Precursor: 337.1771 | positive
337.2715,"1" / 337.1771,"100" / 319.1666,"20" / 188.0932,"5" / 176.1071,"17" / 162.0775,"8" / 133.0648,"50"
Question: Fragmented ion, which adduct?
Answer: [M+H]+
Question: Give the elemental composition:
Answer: C18H20N6O
Question: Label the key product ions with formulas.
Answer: 319.1666 C18H19N6+; 188.0932 C9H10N5+; 176.1071 C11H14NO+; 162.0775 C7H8N5+; 133.0648 C9H9O+
Question: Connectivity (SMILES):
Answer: CCc1ccc(C(=O)NCCNc2cc(-n3cccn3)ncn2)cc1
Question: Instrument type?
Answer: Orbitrap ID-X
Question: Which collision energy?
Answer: NCE 20%
